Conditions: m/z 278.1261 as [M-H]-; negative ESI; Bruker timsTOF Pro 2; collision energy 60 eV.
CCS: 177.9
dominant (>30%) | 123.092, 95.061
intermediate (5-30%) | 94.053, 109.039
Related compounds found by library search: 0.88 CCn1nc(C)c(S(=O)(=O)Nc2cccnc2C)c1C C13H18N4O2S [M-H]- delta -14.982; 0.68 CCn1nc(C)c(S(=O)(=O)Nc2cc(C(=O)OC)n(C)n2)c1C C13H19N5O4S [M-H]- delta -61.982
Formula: C12H17N5O3
Exercise: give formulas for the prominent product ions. 123.092 C7H11N2-; 95.061 C5H7N2-; 94.053 C5H6N2-
Putative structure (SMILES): CCn1nc(C)c(C(=O)N(C)Cc2noc(O)n2)c1C
